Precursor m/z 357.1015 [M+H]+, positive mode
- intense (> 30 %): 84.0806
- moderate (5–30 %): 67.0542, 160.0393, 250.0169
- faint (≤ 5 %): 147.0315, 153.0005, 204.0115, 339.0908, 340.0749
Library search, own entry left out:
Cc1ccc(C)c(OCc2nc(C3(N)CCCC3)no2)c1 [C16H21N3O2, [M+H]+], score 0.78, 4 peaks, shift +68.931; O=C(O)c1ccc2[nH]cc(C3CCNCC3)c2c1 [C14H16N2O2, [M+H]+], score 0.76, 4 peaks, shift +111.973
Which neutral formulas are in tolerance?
C17H16N4O3S (-0.2 ppm), C20H12F4N2 (+1.6 ppm), C14H17FN4O4S (-3.5 ppm), C18H17N2O4P (+4.6 ppm), C14H14F6N2O2 (-4.8 ppm); 56 CHNOPSFCl formulas within 5 ppm
Based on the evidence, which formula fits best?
C17H16N4O3S
Fragment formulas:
340.0749 C17H14N3O3S+, 339.0908 C17H15N4O2S+, 204.0115 C10H6NO2S+, 84.0806 C5H10N+, 67.0542 C5H7+
Neutral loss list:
H3N (ammonia) to 340.0749; H2O (water) to 339.0908
Name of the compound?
1-{5-[2-(1,3-dioxaindan-5-yl)-1,3-thiazol-4-yl]-1,2,4-oxadiazol-3-yl}cyclopentan-1-amine
Give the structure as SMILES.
NC1(c2noc(-c3csc(-c4ccc5c(c4)OCO5)n3)n2)CCCC1
Instrument:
Orbitrap ID-X, MSn scans merged into one pseudo-MS2
Energy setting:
NCE 15/20/40/60 merged
